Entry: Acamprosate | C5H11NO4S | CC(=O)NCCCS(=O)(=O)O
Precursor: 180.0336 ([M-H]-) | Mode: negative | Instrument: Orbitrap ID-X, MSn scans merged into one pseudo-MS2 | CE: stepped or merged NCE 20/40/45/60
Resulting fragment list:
58.0295	5	C2H4NO-
79.9569	79	O3S-
80.9648	9	HO3S-
180.0330	100	C5H10NO4S-
